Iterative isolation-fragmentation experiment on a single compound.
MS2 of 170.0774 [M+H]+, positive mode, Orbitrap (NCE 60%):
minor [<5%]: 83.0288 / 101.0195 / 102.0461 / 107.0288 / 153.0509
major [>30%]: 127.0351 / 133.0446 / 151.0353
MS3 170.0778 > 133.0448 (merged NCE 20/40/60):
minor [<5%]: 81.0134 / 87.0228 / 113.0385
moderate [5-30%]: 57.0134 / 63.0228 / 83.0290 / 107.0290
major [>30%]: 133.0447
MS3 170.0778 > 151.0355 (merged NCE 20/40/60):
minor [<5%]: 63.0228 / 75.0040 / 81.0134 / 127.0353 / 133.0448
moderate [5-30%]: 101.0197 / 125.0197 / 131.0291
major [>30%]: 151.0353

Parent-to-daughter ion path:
C9H10F2N+ -(FH4N)-> C9H6F+
C9H10F2N+ -(H5N)-> C9H5F2+
Candidate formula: C9H9F2N. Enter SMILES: NC1CC1c1ccc(F)c(F)c1.
